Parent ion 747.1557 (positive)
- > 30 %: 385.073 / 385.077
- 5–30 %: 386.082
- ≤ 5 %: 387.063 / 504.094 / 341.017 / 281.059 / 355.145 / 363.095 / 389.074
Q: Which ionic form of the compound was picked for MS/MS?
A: [2M+Na]+
Q: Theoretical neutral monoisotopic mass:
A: 362.0849
Q: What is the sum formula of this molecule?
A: C16H15FN4O3S
Q: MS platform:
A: Bruker timsTOF Pro 2
Q: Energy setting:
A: 40 eV
Q: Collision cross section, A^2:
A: 248.9
